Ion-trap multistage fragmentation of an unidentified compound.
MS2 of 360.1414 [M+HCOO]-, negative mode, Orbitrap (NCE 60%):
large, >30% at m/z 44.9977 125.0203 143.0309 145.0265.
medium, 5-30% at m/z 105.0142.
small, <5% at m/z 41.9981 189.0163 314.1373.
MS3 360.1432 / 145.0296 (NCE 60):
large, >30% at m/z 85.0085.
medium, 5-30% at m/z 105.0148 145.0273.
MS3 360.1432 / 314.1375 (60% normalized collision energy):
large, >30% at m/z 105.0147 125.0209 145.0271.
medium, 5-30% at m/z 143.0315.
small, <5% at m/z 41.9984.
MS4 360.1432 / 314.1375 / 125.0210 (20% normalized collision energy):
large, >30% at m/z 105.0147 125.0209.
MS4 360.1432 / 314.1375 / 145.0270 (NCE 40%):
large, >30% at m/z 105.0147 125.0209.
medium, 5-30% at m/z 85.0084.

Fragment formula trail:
C17H21F3NO4-, minus CH2O2 gives C16H19F3NO2-, minus C9H16FNO2 gives C7H3F2-
C17H21F3NO4-, minus CH2O2 gives C16H19F3NO2-, minus C9H15NO2 gives C7H4F3-
{"formula": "C16H20F3NO2", "smiles": "CC(C)(NC(=O)c1ccc(C(F)F)c(F)c1)C1CCOCC1"}
